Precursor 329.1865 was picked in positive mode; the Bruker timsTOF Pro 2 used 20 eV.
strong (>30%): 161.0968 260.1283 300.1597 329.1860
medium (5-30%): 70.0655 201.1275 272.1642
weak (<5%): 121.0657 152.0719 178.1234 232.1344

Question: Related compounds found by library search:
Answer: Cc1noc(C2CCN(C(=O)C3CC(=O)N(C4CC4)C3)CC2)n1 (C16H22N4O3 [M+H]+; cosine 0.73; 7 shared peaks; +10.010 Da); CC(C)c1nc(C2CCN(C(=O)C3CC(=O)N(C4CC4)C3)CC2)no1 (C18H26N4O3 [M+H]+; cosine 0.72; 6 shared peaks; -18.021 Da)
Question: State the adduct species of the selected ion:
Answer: [M+H]+
Question: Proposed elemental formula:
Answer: C19H24N2O3
Question: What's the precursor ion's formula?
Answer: C19H25N2O3+
Question: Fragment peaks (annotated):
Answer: 300.1597 C18H22NO3+; 272.1642 C17H22NO2+; 260.1283 C15H18NO3+; 178.1234 C11H16NO+; 161.0968 C11H13O+; 152.0719 C8H10NO2+; 121.0657 C8H9O+; 70.0655 C4H8N+
Question: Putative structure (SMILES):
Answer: COc1cccc(C2CCCN2C(=O)C2CC(=O)N(C3CC3)C2)c1
